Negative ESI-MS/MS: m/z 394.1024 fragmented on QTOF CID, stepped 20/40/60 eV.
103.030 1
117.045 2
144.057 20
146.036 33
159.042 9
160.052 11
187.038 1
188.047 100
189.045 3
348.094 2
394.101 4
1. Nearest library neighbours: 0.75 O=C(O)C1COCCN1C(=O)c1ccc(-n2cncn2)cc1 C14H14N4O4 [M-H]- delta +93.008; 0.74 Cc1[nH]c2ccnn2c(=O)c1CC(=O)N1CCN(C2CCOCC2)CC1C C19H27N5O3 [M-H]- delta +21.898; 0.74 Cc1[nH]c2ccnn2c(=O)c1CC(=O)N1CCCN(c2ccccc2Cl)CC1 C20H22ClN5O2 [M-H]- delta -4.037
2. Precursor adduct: [M+HCOO]-
3. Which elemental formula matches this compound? C17H14F3N3O2
4. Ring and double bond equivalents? 11
5. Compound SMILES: O=c1c2ccncc2ncn1CC(O)Cc1ccc(C(F)(F)F)cc1
